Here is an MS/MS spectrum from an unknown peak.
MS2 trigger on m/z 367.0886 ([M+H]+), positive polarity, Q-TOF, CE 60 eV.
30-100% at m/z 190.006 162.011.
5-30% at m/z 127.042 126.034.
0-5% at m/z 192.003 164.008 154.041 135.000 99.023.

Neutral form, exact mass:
366.0805
For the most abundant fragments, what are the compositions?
190.006 C10H5ClNO+, 162.011 C9H5ClN+, 126.034 C9H4N+
Peak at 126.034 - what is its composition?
C9H4N+
To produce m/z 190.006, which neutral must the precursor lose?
C7H15NO2S
What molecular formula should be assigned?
C17H19ClN2O3S
Ring/double-bond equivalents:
9
In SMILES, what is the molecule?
c12ncccc1c(Cl)ccc2C(=O)N1CCC(C)(C)S(=O)(=O)CC1
